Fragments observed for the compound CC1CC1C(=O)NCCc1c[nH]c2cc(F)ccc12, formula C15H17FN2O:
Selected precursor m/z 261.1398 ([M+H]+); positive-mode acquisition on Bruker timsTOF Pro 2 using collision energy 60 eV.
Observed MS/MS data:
peak 83.030 4
peak 83.050 5 C5H7O+
peak 89.039 4
peak 101.039 5
peak 107.030 7
peak 108.038 9
peak 109.045 38 C7H6F+
peak 115.055 100
peak 125.039 8 C10H5+
peak 133.046 50 C9H6F+
peak 134.041 5 C8H5FN+
peak 135.054 69
peak 141.058 7
peak 142.066 15
peak 145.046 14 C10H6F+
peak 146.040 8 C9H5FN+
peak 146.053 6 C10H7F+
peak 160.056 11 C10H7FN+
peak 161.064 80 C10H8FN+
peak 162.072 46 C10H9FN+
